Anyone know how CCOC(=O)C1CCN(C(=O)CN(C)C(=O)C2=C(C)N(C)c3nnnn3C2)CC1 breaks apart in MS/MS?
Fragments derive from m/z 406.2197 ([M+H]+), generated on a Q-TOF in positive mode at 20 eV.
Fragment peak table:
378.215:142 336.193:326 249.110:938[C10H13N6O2+] 229.155:605[C11H21N2O3+] 221.104:260 178.073:999[C7H8N5O+] 158.118:168[C8H16NO2+] 150.067:412[C7H8N3O+]
CCS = 186.6
